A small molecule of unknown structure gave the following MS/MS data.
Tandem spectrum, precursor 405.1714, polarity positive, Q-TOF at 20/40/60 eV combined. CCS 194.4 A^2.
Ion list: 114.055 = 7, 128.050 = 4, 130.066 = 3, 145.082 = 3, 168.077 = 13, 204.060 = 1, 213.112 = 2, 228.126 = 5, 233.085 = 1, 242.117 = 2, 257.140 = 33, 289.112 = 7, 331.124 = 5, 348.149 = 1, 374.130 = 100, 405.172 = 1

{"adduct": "[M+H]+", "neutral_losses": "CH5N (methylamine) to 374.130", "formula": "C18H24N6O3S", "smiles": "CCc1ccccc1-n1c(SCC(=O)NC(=O)NC)nnc1N1CCOCC1", "name": "1-(2-{[4-(2-ethylphenyl)-5-(morpholin-4-yl)-4H-1,2,4-triazol-3-yl]sulfanyl}acetyl)-3-methylurea"}
